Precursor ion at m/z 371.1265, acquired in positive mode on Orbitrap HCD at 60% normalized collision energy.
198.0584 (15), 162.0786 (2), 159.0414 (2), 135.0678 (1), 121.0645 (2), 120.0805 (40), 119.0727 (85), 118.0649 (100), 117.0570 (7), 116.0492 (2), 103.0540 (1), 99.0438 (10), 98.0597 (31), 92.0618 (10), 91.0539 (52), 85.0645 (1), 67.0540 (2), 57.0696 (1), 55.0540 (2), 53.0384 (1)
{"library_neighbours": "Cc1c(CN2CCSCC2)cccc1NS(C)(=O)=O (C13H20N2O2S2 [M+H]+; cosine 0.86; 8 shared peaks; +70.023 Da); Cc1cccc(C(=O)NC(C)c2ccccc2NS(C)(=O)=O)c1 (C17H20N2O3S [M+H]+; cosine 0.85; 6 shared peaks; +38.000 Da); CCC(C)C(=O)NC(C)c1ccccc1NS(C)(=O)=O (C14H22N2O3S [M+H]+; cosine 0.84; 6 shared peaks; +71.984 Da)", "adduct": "[M+H]+", "candidate_formulas": "C10H23N6O5PS (+1.1 ppm), C16H22N2O6S (-1.7 ppm), C13H24Cl2F4N2O (-2.6 ppm), C14H21F3N2O4S (+4.9 ppm); 57 CHNOPSFCl formulas within 5 ppm", "formula": "C16H22N2O6S", "name": "4-{[1-(3-methanesulfonamidophenyl)ethyl]carbamoyl}oxane-4-carboxylic acid", "smiles": "CC(NC(=O)C1(C(=O)O)CCOCC1)c1cccc(NS(C)(=O)=O)c1"}
